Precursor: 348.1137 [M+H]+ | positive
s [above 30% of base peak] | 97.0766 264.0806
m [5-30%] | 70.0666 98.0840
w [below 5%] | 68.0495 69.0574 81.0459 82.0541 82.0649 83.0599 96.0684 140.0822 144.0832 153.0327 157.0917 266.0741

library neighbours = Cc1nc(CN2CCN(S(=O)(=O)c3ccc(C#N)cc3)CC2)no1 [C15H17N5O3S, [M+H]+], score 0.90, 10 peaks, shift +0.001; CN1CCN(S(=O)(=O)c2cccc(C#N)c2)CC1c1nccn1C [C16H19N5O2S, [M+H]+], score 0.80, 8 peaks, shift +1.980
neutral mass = 347.1052
formula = C15H17N5O3S
fragments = 264.0806 C12H14N3O2S+, 98.0840 C5H10N2+, 97.0766 C5H9N2+, 83.0599 C4H7N2+, 70.0666 C4H8N+
groups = tertiary amine, nitrile, sulfonamide, benzene ring, piperazine
smiles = Cc1nc(CN2CCN(S(=O)(=O)c3cccc(C#N)c3)CC2)no1
instrument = Bruker timsTOF Pro 2
collision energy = 40 eV
ccs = 184.8
